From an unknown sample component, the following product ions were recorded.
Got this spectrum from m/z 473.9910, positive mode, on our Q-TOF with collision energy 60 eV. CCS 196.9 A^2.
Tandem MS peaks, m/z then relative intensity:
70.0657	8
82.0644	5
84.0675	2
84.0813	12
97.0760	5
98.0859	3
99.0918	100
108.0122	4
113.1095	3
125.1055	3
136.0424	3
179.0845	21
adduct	[M+H]+
formula	C14H21BrClN3O4S2
groups	tertiary amine; sulfonamide; benzene ring; piperazine; aryl chloride; aryl bromide
smiles	CS(=O)(=O)NCCCN1CCN(S(=O)(=O)c2ccc(Br)cc2Cl)CC1
name	N-{3-[4-(4-bromo-2-chlorobenzenesulfonyl)piperazin-1-yl]propyl}methanesulfonamide
